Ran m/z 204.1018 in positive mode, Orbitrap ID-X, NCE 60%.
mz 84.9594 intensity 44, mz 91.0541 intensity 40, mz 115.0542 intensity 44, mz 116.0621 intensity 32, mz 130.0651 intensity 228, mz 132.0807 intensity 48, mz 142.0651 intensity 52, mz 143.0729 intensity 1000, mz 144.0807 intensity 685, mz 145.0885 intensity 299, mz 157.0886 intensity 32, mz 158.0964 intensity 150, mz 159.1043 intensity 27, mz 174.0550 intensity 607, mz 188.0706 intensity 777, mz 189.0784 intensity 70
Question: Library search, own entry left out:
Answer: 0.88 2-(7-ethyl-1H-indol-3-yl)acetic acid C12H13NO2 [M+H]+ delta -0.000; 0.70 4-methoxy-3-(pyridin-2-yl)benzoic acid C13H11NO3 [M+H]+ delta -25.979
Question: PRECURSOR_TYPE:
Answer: [M+H]+
Question: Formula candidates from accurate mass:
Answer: C12H13NO2 (-0.5 ppm), C7H14ClN5 (+3.7 ppm), C5H13N7S (-3.9 ppm)
Question: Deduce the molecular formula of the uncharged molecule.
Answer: C12H13NO2
Question: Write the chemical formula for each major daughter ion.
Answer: 188.0706 C11H10NO2+; 144.0807 C10H10N+; 143.0729 C10H9N+
Question: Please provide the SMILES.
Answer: CC1=Nc2cccc(C(=O)O)c2C1(C)C
